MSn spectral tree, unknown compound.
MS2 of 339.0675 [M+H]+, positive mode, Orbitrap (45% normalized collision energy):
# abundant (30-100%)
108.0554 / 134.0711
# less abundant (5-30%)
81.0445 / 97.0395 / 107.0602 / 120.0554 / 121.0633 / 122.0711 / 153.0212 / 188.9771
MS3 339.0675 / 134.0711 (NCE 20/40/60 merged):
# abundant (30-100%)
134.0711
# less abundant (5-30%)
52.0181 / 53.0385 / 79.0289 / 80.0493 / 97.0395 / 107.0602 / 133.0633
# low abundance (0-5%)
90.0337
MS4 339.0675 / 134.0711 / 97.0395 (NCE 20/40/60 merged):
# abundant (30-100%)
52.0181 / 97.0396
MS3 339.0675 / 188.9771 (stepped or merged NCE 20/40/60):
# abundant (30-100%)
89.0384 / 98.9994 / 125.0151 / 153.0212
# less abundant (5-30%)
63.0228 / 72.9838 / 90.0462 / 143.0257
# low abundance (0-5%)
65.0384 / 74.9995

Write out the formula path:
C14H16ClN4O2S+, minus C7H8ClNO2S gives C7H8N3+
C14H16ClN4O2S+, minus C7H10N4 gives C7H6ClO2S+
1. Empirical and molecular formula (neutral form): C14H15ClN4O2S
2. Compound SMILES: Cc1ccc(S(=O)(=O)NC2CN(c3cnccn3)C2)cc1Cl
3. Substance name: 3-chloro-4-methyl-N-[1-(pyrazin-2-yl)azetidin-3-yl]benzene-1-sulfonamide
